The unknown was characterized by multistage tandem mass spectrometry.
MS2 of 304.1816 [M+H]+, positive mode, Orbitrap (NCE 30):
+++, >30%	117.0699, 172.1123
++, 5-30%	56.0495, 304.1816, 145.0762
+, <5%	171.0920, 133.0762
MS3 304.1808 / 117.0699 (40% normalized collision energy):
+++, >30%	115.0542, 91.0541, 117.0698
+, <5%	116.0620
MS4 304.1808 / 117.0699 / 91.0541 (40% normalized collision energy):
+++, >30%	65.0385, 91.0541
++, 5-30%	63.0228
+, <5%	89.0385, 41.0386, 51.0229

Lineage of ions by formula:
C20H22N3+, minus C11H13N3 gives C9H9+, minus C2H2 gives C7H7+
1. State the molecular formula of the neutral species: C20H21N3
2. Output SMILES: Cc1nc2ccccc2n1C1CN(C2Cc3ccccc3C2)C1
